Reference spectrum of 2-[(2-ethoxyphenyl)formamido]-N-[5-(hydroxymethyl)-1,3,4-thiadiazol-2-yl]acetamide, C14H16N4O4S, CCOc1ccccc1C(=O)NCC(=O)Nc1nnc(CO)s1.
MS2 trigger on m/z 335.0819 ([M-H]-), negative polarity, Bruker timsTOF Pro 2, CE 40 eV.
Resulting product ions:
Intense, > 30 %: 175.027,204.066,200.046,246.089
Moderate, 5–30 %: 130.007
Faint, ≤ 5 %: 131.037,133.065,132.045
CCS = 177.4
